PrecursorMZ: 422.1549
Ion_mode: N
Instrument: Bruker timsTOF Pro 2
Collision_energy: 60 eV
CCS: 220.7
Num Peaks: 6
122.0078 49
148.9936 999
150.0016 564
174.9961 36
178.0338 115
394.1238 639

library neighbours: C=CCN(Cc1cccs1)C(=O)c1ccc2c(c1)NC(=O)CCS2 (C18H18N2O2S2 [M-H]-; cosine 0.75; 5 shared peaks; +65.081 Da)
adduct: [M-H]-
neutral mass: 423.1617
formula: C23H25N3O3S
name: 4-oxo-N-{[4-(piperidine-1-carbonyl)phenyl]methyl}-2,3,4,5-tetrahydro-1,5-benzothiazepine-7-carboxamide
smiles: N1C(=O)CCSc2ccc(C(=O)NCc3ccc(C(=O)N4CCCCC4)cc3)cc21
